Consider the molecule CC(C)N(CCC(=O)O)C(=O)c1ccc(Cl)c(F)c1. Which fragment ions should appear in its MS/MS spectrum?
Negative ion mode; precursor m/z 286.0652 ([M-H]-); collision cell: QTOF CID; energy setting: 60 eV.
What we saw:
"mass/charge","I(rel)","annotation"
"108.985","100","C6H2Cl-"
"128.991","36","C6H3ClF-"
